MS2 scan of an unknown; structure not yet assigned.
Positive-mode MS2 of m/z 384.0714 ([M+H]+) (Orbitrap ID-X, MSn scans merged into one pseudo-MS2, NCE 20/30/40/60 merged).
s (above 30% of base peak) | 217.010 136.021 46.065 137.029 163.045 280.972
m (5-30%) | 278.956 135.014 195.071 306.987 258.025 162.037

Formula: C12H21N3O5S3
Class: Organoheterocyclic compounds / Thienothiazines
Name: Brinzolamide
Smiles: CCNC1CN(CCCOC)S(=O)(=O)c2sc(S(N)(=O)=O)cc21
